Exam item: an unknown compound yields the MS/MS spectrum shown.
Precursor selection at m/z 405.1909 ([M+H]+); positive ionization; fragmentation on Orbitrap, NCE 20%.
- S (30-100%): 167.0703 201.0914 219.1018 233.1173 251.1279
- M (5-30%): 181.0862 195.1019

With [M+H]+ as the ion type, we get M = 405.1909 - 1.0073 = 404.1836.
Formula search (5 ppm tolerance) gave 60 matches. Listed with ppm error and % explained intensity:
C22H28O7 +0.3 ppm, 100%
C18H32F4OS2 +1.4 ppm, 100%
C14H26FN8O3P -3.3 ppm, 100%
Tie-break: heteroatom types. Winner C22H28O7 (+0.3 ppm, RDBE 9); runner-up C18H32F4OS2 needs more element kinds.
Explaining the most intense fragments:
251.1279 C14H19O4+, loss of C8H10O3
233.1173 C14H17O3+, loss of C8H12O4
219.1018 C13H15O3+, loss of C9H14O4
201.0914 C13H13O2+, loss of C9H16O5
195.1019 C11H15O3+, loss of C11H14O4
181.0862 C10H13O3+, loss of C12H16O4
167.0703 C9H11O3+, loss of C13H18O4
Assigned: Fragransin B2 / C22H28O7 / COc1cc(C2OC(c3cc(OC)c(O)c(OC)c3)C(C)C2C)cc(OC)c1O
Stereoisomers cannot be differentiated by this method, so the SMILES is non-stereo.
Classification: Furanoid lignans / Tetrahydrofuran lignans
In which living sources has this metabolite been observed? Licaria aurea
